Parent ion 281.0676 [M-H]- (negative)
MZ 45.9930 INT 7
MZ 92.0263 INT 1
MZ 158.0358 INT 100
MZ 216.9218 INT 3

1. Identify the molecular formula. C14H10N4O3
2. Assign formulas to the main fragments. 158.0358 C8H4N3O-; 45.9930 NO2-
3. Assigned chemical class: Benzimidazoles
4. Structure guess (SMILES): O=C(Nc1nc2ccccc2[nH]1)c1cccc([N+](=O)[O-])c1
5. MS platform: Orbitrap ID-X
6. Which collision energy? 60% (normalized)
